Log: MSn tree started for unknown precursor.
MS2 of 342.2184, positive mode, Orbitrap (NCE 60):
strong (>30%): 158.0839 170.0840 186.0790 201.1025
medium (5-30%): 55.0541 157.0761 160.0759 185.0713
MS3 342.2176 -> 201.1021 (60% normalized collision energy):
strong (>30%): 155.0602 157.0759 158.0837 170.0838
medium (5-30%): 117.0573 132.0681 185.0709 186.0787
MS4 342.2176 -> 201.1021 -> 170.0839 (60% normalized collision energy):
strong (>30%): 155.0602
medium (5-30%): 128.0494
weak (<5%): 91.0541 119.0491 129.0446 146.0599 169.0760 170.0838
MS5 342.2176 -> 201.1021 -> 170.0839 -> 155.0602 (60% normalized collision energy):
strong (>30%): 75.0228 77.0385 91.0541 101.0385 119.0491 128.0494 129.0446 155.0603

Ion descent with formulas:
C20H28N3O2+ -(C8H15NO)-> C12H13N2O+ -(CH3O)-> C11H10N2+ -(CH3)-> C10H7N2+
Question: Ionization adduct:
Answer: [M+H]+
Question: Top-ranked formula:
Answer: C20H27N3O2
Question: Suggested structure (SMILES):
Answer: COc1ccc(C(NC(=O)C2CCCCCC2)c2nccn2C)cc1
